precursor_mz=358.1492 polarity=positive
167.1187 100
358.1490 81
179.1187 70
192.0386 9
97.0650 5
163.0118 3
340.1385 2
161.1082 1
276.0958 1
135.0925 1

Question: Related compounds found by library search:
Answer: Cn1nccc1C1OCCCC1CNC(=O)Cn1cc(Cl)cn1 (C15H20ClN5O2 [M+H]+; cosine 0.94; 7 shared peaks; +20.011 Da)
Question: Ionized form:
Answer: [M+H]+
Question: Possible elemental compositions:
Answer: C15H18F3N5O2 (+1.9 ppm), C9H21ClFN9O3 (-5.8 ppm), C18H25F2NS2 (+6.4 ppm), C14H20FN5O5 (-8.2 ppm); 65 CHNOPSFCl formulas within 10 ppm
Question: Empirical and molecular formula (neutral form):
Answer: C15H18F3N5O2
Question: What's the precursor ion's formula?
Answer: C15H19F3N5O2+
Question: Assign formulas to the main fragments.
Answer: 192.0386 C6H5F3N3O+, 97.0650 C6H9O+
Question: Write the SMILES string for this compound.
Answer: O1CCCC(CNC(=O)c2cc(C(F)(F)F)n[nH]2)C1c1ccnn1C
Question: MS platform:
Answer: Bruker timsTOF Pro 2
Question: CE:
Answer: 20 eV
Question: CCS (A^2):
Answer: 180.8
